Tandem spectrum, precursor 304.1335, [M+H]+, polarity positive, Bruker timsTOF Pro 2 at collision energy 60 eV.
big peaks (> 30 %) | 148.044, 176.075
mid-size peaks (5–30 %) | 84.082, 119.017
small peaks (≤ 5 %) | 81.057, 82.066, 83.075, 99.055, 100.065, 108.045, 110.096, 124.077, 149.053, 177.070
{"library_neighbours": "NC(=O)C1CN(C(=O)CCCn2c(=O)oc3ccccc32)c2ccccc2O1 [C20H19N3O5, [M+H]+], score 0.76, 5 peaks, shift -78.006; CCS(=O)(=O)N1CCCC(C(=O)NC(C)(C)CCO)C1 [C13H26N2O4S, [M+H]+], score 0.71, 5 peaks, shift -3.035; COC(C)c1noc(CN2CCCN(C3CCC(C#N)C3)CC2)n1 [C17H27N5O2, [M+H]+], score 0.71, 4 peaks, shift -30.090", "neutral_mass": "303.1253", "candidate_formulas": "C12H19ClFN5O (0.0 ppm), C12H21N3O4S (+3.1 ppm), C10H24ClFN3O2P (-5.4 ppm), C13H22NO5P (+8.8 ppm), C11H24F2NO2PS (+9.5 ppm); 37 CHNOPSFCl formulas within 10 ppm", "formula": "C12H21N3O4S", "precursor_ion": "C12H22N3O4S+", "fragments": "176.075 C7H14NO2S+, 148.044 C5H10NO2S+, 119.017 C4H7O2S+", "groups": "amide; lactam; sulfone; tertiary amine; piperazine", "smiles": "CCN(CC(=O)N1CCNC(=O)C1)C1CCS(=O)(=O)C1"}
